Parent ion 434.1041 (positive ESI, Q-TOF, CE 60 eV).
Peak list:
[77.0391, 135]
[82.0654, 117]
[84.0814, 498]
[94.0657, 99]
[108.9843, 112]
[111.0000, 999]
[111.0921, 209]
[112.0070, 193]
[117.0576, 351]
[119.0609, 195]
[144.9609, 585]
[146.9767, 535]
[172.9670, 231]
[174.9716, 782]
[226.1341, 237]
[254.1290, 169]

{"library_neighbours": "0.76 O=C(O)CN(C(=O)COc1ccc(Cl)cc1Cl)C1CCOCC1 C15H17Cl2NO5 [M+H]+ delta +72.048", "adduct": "[M+H]+", "formula": "C21H21Cl2N3O3", "fragments": "174.9716 C7H5Cl2O+, 144.9609 C6H3Cl2+, 111.0000 C6H4Cl+", "rdbe": "12", "smiles": "CC(C)c1c(NC(=O)COc2cc(Cl)ccc2Cl)c(=O)n(-c2ccccc2)n1C"}
